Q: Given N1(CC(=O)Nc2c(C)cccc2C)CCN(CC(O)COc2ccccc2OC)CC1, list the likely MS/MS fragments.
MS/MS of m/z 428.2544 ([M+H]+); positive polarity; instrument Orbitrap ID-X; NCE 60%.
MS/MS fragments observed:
98.084 <100> <C5H10N2+>
70.065 <52> <C4H8N+>
97.076 <38> <C5H9N2+>
113.107 <34> <C6H13N2+>
111.092 <22> <C6H11N2+>
58.065 <13> <C3H8N+>
114.115 <12> <C6H14N2+>
56.049 <10> <C3H6N+>
155.118 <9> <C8H15N2O+>
101.107 <8> <C5H13N2+>
71.073 <6> <C4H9N+>
99.092 <6> <C5H11N2+>
